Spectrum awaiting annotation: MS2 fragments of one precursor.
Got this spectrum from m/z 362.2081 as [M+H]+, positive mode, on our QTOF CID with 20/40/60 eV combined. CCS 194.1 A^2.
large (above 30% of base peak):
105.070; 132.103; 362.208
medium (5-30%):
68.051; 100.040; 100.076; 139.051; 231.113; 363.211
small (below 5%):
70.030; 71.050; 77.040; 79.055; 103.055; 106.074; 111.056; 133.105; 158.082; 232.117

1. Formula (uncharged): C19H27N3O4
2. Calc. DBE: 8
3. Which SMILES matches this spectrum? COC1CN(C(=O)NC2CCN(Cc3ccc(C)cc3)C2=O)CC1OC
